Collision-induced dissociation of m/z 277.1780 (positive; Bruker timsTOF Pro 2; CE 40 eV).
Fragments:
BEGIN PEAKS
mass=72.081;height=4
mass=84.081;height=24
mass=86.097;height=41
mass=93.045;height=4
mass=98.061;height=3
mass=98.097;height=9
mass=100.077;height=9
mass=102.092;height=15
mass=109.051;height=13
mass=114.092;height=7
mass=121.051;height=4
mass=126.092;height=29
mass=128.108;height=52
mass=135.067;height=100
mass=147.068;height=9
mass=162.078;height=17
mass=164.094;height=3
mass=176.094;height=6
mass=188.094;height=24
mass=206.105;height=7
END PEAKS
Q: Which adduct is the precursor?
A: [M+H]+
Q: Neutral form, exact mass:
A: 276.1699
Q: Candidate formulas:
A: C15H23F3O (+2.3 ppm), C13H20N6O (+3.1 ppm), C17H24O3 (-6.6 ppm), C10H24N6OS (-9.1 ppm); 12 CHNOPSFCl formulas within 10 ppm
Q: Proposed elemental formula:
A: C13H20N6O
Q: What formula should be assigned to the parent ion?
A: C13H21N6O+
Q: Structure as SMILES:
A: N(CC1CN(CC)CCO1)c1cc(C)nc2ncnn12
